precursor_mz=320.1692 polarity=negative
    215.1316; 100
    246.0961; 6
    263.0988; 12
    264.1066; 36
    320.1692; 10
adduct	[M-H]-
neutral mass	321.1763
candidate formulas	C18H27NO2S (+0.7 ppm), C10H23N7O5 (+1.3 ppm), C11H27N7S2 (-1.4 ppm), C13H28ClN5S (+3.4 ppm), C8H22F3N7O3 (+8.9 ppm); 20 CHNOPSFCl formulas within 10 ppm
formula	C18H27NO2S
fragments	264.1066 C14H18NO2S-; 263.0988 C14H17NO2S-; 215.1316 C14H17NO-
smiles	CC(C)(C)S(=O)Cc1cccc(NC(=O)C2CCCCC2)c1
instrument	Bruker timsTOF Pro 2
collision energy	20 eV
ccs	186.2
